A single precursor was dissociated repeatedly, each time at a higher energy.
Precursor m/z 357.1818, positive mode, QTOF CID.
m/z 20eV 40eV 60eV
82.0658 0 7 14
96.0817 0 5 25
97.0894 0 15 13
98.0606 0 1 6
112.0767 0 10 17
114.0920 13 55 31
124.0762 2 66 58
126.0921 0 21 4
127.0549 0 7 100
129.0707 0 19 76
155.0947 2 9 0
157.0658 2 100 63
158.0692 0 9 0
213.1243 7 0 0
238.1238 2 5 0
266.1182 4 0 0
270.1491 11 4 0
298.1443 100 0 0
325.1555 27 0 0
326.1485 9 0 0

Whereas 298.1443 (C18H20NO3+) is the most intense fragment under gentle conditions, 127.0549 (C10H7+) prevails under harsh ones.
{"adduct": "[M+H]+", "formula": "C20H24N2O4", "smiles": "CNC(=O)C1(COC)CCCN1C(=O)COc1cccc2ccccc12"}
